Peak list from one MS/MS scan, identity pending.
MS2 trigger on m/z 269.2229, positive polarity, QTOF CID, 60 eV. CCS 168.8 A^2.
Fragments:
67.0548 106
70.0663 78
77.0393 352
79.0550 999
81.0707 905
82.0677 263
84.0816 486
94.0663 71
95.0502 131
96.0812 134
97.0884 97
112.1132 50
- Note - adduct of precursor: [M+H]+
- MONOISOTOPIC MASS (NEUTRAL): 268.2151
- Ion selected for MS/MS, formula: C15H29N2O2+
- Interpreted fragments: 96.0812 C6H10N+; 84.0816 C5H10N+; 81.0707 C6H9+; 79.0550 C6H7+; 77.0393 C6H5+
- What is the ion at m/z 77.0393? C6H5+
- What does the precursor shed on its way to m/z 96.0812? C9H19NO2
- Formula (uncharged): C15H28N2O2
- What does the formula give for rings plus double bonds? 3
- Functional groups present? amide; primary amine
- Resolved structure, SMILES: C1(C)(C)C(OCC)CC1N(C)C(=O)C1CCCC1N
